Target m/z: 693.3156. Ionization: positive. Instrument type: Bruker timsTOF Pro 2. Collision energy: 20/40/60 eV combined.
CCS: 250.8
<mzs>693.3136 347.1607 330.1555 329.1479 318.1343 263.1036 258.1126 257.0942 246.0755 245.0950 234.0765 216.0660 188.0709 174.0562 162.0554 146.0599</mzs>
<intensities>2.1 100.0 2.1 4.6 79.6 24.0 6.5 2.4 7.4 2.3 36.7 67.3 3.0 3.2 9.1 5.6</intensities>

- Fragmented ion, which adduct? [2M+H]+
- Write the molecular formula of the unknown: C18H22N2O5
- PRECURSOR_FORMULA: C36H45N4O10+
- Molecular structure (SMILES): O=C(O)CCN(C(=O)C1CNC(=O)c2ccccc21)C1CCOCC1
